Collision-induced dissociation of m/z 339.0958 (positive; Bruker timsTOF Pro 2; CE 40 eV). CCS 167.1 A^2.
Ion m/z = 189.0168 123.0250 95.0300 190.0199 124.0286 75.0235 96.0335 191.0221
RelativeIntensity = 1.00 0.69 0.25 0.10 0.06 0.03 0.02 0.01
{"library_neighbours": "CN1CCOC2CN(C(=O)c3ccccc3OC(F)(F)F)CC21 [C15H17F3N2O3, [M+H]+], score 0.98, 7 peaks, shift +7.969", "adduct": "[M+H]+", "neutral_mass": "338.0878", "candidate_formulas": "C16H13F3N2O3 (+2.1 ppm), C13H18Cl2F2N4 (+2.6 ppm), C14H24ClO3PS (+3.8 ppm), C9H16F2N8S2 (-6.6 ppm), C21H13F3O (-9.8 ppm); 99 CHNOPSFCl formulas within 10 ppm", "formula": "C16H13F3N2O3", "name": "3-methyl-1-[2-(trifluoromethoxy)benzoyl]-1H,2H,3H-pyrido[2,3-b][1,4]oxazine", "smiles": "CC1CN(C(=O)c2ccccc2OC(F)(F)F)c2cccnc2O1"}
